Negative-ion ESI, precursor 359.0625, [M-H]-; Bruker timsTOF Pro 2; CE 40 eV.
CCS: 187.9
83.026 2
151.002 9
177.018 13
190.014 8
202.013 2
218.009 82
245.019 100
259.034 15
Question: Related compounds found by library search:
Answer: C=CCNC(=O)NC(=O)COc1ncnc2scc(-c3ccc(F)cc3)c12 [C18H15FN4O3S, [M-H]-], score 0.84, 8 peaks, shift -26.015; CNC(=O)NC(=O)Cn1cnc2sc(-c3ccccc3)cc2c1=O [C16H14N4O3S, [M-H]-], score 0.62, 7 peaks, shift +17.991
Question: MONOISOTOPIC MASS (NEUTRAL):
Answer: 360.0692
Question: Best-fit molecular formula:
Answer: C16H13FN4O3S
Question: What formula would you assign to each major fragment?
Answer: 259.034 C13H8FN2OS-, 245.019 C12H6FN2OS-
Question: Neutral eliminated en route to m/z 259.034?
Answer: C3H4N2O2
Question: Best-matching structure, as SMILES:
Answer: CNC(=O)NC(=O)COc1ncnc2scc(-c3ccc(F)cc3)c12
